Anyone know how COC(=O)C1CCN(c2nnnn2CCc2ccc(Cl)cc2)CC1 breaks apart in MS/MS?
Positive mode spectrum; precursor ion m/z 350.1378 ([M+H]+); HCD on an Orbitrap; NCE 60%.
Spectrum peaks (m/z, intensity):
peak_mz = 103.0539 rel = 1.00 id = C8H7+; peak_mz = 139.0306 rel = 0.69 id = C8H8Cl+; peak_mz = 109.0757 rel = 0.29; peak_mz = 95.0489 rel = 0.08 id = C6H7O+; peak_mz = 67.0539 rel = 0.06 id = C5H7+; peak_mz = 82.0648 rel = 0.06 id = C5H8N+; peak_mz = 55.0540 rel = 0.04 id = C4H7+; peak_mz = 125.0150 rel = 0.04 id = C7H6Cl+; peak_mz = 104.0617 rel = 0.03 id = C8H8+; peak_mz = 84.0804 rel = 0.03 id = C5H10N+; peak_mz = 110.0598 rel = 0.03 id = C6H8NO+; peak_mz = 77.0383 rel = 0.02 id = C6H5+
